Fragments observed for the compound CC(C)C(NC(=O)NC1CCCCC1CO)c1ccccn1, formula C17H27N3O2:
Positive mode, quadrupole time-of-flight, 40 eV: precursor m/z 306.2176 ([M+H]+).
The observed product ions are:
{"mz": [92.050, 93.058, 95.086, 118.066, 119.073, 134.097, 151.124, 177.103], "intensity": [2, 5, 6, 3, 4, 100, 2, 7], "ion": ["C6H6N+", "C6H7N+", "C7H11+", "C8H8N+", "C8H9N+", "C9H12N+", "C9H15N2+", "C10H13N2O+"]}
CCS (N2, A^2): 175.5
